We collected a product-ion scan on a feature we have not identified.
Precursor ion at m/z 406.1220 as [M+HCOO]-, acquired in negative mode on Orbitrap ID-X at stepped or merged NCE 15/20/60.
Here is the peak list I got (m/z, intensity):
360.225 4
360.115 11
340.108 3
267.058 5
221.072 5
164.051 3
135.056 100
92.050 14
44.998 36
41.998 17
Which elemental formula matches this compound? C18H17F2N3O3
What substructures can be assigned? lactam, methoxy, urea, benzene ring, aryl fluoride
Structure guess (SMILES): COc1cc(F)c(C2CNC(=O)C2NC(=O)Nc2ccccc2)c(F)c1
